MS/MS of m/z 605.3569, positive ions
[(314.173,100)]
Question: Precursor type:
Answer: [2M+Na]+
Question: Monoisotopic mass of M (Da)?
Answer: 291.1834
Question: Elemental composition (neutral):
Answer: C17H25NO3
Question: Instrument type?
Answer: Bruker timsTOF Pro 2
Question: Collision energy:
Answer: 40 eV
Question: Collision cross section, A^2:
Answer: 242.0
